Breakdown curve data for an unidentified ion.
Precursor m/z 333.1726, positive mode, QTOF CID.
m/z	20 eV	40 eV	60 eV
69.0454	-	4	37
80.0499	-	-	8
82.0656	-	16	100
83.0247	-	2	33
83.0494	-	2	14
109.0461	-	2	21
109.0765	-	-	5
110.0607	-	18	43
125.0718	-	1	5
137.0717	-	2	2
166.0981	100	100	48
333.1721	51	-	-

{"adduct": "[M+H]+", "formula": "C17H21FN4O2", "smiles": "Cc1noc(C2CCN(CC(=O)N(C)Cc3ccccc3F)C2)n1"}
